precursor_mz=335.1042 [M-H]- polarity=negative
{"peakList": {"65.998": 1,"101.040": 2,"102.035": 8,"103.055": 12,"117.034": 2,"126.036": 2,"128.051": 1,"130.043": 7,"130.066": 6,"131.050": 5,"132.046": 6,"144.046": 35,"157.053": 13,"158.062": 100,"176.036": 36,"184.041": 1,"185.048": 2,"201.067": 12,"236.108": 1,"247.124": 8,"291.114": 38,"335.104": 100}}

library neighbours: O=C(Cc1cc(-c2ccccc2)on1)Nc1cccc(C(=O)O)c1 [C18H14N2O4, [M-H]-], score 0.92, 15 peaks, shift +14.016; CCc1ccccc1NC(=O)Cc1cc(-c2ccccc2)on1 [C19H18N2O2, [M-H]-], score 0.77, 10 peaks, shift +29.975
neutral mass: 336.1110
formula: C19H16N2O4
fragments: 291.114 C18H15N2O2-, 201.067 C11H9N2O2-, 176.036 C9H6NO3-, 158.062 C10H8NO-, 157.053 C10H7NO-, 144.046 C9H6NO-, 103.055 C8H7-, 102.035 C7H4N-
smiles: Cc1c(NC(=O)Cc2cc(-c3ccccc3)on2)cccc1C(=O)O
instrument: Bruker timsTOF Pro 2
collision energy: 20/40/60 eV combined
ccs: 177.1
